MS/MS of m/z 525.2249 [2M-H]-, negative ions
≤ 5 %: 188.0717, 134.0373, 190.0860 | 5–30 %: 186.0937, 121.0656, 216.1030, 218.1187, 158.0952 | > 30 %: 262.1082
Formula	C14H17NO4
Groups	carboxylic acid; amide; methoxy; benzene ring; pyrrolidine
Smiles	COCc1ccc(C(=O)N2CCCC2C(=O)O)cc1
Name	(2R)-1-[4-(methoxymethyl)benzoyl]pyrrolidine-2-carboxylic acid
Instrument	Bruker timsTOF Pro 2
Collision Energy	20/40/60 eV combined
Ccs	221.8
